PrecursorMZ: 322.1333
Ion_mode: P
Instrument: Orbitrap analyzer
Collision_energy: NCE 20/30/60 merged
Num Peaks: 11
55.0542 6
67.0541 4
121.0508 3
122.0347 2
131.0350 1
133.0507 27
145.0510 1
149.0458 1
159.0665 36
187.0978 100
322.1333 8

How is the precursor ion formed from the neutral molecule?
[M+H]+
Candidate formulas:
C8H18F3N5O5 (+0.1 ppm), C14H19N5O2S (+0.2 ppm), C13H21ClFN3O3 (+1.5 ppm), C10H22ClF2N3O4 (-2.1 ppm), C9H22F3N5S2 (-2.6 ppm); 23 CHNOPSFCl formulas within 5 ppm
Composition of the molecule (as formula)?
C14H19N5O2S
Give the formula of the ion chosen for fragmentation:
C14H20N5O2S+
Note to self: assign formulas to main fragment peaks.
187.0978 C10H11N4+; 159.0665 C8H7N4+; 133.0507 C6H5N4+
Q: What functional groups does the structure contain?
nitrile; sulfonamide; piperidine; pyrimidine
Please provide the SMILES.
CN(C1CCCN(c2nccc(C#N)n2)C1)S(=O)(=O)C1CC1
Identified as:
N-[1-(4-cyanopyrimidin-2-yl)piperidin-3-yl]-N-methylcyclopropanesulfonamide
